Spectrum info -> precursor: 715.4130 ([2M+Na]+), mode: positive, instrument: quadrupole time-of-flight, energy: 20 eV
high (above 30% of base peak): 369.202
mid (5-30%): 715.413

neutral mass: 346.2117
formula: C17H26N6O2
